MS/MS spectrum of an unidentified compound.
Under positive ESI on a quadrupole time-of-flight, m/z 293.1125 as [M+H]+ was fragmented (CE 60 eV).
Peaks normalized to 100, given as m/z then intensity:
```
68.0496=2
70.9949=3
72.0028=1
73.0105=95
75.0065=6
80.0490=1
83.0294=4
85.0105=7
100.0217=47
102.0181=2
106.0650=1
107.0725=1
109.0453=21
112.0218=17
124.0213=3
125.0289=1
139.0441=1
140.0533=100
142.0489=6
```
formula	C15H17FN2OS
groups	amide, benzene ring, thiazole, aryl fluoride
smiles	Cc1cnc(C(C)(C)NC(=O)Cc2ccc(F)cc2)s1
